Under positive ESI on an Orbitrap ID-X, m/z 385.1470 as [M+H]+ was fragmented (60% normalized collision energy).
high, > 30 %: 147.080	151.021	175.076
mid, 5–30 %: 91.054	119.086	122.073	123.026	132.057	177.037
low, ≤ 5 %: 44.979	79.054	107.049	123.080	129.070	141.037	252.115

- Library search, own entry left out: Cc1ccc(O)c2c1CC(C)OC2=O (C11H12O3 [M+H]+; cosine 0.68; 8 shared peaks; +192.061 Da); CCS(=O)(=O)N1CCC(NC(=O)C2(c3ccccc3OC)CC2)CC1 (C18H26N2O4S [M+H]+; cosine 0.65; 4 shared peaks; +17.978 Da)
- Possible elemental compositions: C13H26FN4O4PS (+0.2 ppm), C22H24O4S (+0.5 ppm), C15H30ClN2O3PS (-1.6 ppm), C10H24F4N6OS2 (+2.1 ppm), C19H23ClF2N2O2 (-4.9 ppm); 63 CHNOPSFCl formulas within 5 ppm
- Best-fit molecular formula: C22H24O4S
- Determine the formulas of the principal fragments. 177.037 C10H9OS+, 175.076 C11H11O2+, 151.021 C8H7OS+, 147.080 C10H11O+, 123.026 C7H7S+, 122.073 C8H10O+, 119.086 C9H11+, 91.054 C7H7+
- Structural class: Chalcones and dihydrochalcones
- SMILES: CSc1ccc(C(=O)C=Cc2cc(C)c(OC(C)(C)C(=O)O)c(C)c2)cc1
- Which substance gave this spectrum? Elafibranor
